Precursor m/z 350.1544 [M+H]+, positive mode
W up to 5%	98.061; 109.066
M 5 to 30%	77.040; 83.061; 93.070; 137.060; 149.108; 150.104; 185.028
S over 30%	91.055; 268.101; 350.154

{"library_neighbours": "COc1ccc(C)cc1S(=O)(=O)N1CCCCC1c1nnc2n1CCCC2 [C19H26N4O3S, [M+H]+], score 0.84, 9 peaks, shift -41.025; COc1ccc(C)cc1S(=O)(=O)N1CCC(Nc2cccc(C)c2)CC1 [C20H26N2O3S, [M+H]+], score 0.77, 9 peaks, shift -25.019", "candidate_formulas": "C9H25ClFN7O2S (+2.4 ppm), C17H23N3O3S (+3.2 ppm), C14H27ClF3NOS (+4.9 ppm), C14H24F5NOS (-7.9 ppm), C18H24NO4P (+8.1 ppm); 58 CHNOPSFCl formulas within 10 ppm", "formula": "C17H23N3O3S", "fragments": "268.101 C13H18NO3S+; 185.028 C8H9O3S+; 150.104 C8H12N3+; 149.108 C9H13N2+; 93.070 C7H9+; 91.055 C7H7+; 83.061 C4H7N2+; 77.040 C6H5+", "diagnostic_ions": "77.040 = phenyl", "smiles": "COc1ccc(C)cc1S(=O)(=O)N1CCCCC1c1ccnn1C", "instrument": "Bruker timsTOF Pro 2", "collision_energy": "stepped 20/40/60 eV", "ccs": "178.5"}
